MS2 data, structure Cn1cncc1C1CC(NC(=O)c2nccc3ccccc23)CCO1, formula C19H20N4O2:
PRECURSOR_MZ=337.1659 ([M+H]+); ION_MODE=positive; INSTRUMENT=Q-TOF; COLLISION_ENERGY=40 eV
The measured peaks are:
Large, > 30 %:
128.050; 135.092; 165.103; 208.109
Medium, 5–30 %:
83.050; 83.061; 106.065; 109.076; 130.065; 137.107; 147.092; 156.045; 174.055; 199.087; 211.087; 229.099
CCS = 188.2
